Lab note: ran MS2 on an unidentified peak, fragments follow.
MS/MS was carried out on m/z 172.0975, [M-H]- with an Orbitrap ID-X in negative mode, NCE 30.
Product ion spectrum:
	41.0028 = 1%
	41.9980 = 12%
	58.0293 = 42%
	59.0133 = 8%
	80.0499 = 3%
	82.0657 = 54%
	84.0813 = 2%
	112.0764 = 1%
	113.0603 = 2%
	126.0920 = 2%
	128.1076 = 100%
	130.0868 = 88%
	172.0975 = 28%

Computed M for [M-H]-: 172.0975 + 1.0073 = 173.1048
One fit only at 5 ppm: C8H15NO3 (error -2.4 ppm, ring plus double bond equivalents 2).
Interpreting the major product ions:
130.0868 C6H12NO2-, loss of ketene (C2H2O)
128.1076 C7H14NO-, loss of carbon dioxide (CO2)
82.0657 C5H8N-, loss of C3H6O3
58.0293 C2H4NO-, loss of C6H10O2
41.9980 CNO-, loss of C7H14O2; cyanate
Explained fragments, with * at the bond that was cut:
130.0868 *NCCCCCC(=O)O
128.1076 *CCCCCNC(C)=O
82.0657 *CCCCCN*
58.0293 *NC(C)=O
Result: 6-Acetamidohexanoic acid | C8H15NO3 | CC(=O)NCCCCCC(=O)O
What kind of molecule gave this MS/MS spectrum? Fatty Acyls / Fatty acids and conjugates
